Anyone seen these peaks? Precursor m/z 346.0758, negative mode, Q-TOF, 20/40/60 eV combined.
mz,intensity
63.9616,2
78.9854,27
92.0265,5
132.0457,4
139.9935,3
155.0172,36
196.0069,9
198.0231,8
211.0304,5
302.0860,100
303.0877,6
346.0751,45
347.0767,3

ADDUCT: [M-H]-
NEUTRAL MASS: 347.0827
PRECURSOR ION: C17H16NO5S-
FRAGMENTS: 302.0860 C16H16NO3S-, 211.0304 C9H9NO3S-, 198.0231 C8H8NO3S-, 196.0069 C8H6NO3S-, 155.0172 C7H7O2S-, 132.0457 C8H6NO-, 78.9854 CH3O2S-
NEUTRAL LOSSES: CO2 (carbon dioxide) to 302.0860
FORMULA: C17H17NO5S
RDBE: 10
GROUPS: carboxylic acid; amide; benzene ring
SMILES: CS(=O)(=O)c1cccc(C(=O)NC(Cc2ccccc2)C(=O)O)c1
